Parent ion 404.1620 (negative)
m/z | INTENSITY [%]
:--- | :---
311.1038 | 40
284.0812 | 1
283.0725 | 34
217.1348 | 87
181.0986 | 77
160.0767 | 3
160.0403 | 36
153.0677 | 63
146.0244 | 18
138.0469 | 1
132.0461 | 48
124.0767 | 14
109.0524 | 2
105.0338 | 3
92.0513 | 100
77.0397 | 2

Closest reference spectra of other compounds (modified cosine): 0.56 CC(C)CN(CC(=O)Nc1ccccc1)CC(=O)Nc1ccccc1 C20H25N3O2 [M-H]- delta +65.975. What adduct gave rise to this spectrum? [M-H]-. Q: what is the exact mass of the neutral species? 405.1689. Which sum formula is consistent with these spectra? C23H23N3O4. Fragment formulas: 311.1038 C17H15N2O4-; 217.1348 C13H17N2O-; 181.0986 C9H13N2O2-; 132.0461 C8H6NO-; 92.0513 C6H6N-. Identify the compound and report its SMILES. CC(C)(C(=O)Nc1ccccc1)N(C(=O)CN1C(=O)c2ccccc2C1=O)C1CC1. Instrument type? Bruker timsTOF Pro 2. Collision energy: 40 eV. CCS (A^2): 203.0.
